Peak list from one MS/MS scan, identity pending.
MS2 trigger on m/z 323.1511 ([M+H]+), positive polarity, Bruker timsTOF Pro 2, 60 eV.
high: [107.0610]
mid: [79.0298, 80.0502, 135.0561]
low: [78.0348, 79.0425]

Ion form [M+H]+; neutral M computed as 323.1511 - 1.0073 = 322.1438.
Mass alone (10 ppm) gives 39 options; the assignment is C18H18N4O2, error +2.6 ppm, RDBE 12.
So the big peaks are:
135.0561 C7H7N2O+, loss of C11H12N2O
107.0610 C6H7N2+, loss of C12H12N2O2
79.0298 C4H3N2+, loss of C14H16N2O2
Fragment-to-structure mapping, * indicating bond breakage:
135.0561 *C(=O)CCc1ccncn1
107.0610 *CCc1ccncn1
79.0298 *c1ccncn1
Verdict: Cc1coc(-c2cc(NC(=O)CCc3ccncn3)ccc2C)n1 (formula C18H18N4O2).
